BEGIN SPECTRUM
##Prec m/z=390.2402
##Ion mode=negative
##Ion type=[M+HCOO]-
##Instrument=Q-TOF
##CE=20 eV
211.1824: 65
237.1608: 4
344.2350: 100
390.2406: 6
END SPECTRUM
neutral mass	345.2416
fragments	344.2350 C20H30N3O2-; 237.1608 C13H21N2O2-; 211.1824 C12H23N2O-
neutral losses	CH2O2 (formic acid from the adduct) to 344.2350
formula	C20H31N3O2
rdbe	7
groups	amide, urea, benzene ring
smiles	CC(C)CC1(CNC(=O)CNC(=O)NCc2ccccc2)CCCC1
name	2-[(benzylcarbamoyl)amino]-N-{[1-(2-methylpropyl)cyclopentyl]methyl}acetamide
